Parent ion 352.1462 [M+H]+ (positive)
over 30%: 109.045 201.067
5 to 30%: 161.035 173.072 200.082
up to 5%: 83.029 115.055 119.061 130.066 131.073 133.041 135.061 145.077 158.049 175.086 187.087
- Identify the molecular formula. C20H18FN3O2
- Characteristic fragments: 109.045 = fluorobenzyl
- Top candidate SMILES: O=C(c1ccc2c(c1)[nH]c(=O)n2C1CC1)N1CC(c2ccc(F)cc2)C1
- Instrument: Bruker timsTOF Pro 2
- Collision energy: 40 eV
- Collision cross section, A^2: 191.0
